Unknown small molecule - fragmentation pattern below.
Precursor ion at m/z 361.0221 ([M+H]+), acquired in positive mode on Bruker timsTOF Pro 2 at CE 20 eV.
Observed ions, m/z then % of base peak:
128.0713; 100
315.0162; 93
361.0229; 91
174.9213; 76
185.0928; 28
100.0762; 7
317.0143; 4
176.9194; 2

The [M+H]+ assignment implies a neutral mass of 361.0221 - 1.0073 = 360.0148 Da.
The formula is C13H17BrN2O3S (+1.4 ppm, RDBE 6).
Peak-by-peak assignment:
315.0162 C12H16BrN2OS+, loss of formic acid (or H2O + CO) (CH2O2)
185.0928 C8H13N2O3+, loss of C5H5BrS
174.9213 C5H4BrS+, loss of C8H14N2O3
128.0713 C6H10NO2+, loss of C7H8BrNOS
100.0762 C5H10NO+, loss of C8H8BrNO2S
Matched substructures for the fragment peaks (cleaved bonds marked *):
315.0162 *C1CCCN1CC(=O)N(C)Cc1cc(Br)cs1
185.0928 *N(C)C(=O)CN1CCCC1C(=O)O
174.9213 *Cc1cc(Br)cs1
128.0713 *CN1CCCC1C(=O)O
Formula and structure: C13H17BrN2O3S; CN(Cc1cc(Br)cs1)C(=O)CN1CCCC1C(=O)O
